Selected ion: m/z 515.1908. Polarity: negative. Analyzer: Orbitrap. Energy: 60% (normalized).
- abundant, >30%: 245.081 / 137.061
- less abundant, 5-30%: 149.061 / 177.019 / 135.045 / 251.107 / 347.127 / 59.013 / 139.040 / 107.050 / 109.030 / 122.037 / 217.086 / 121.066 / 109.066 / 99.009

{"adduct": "[M-H]-", "formula": "C27H32O10", "groups": "ester; lactone; ketone; alcohol; methoxy; furan; epoxide", "smiles": "COC(=O)C(O)C1C2(C)CC3(O)C(C(=O)C2O)C24OC25CC(=O)OC(c2ccoc2)C5(C)CCC4C13C"}
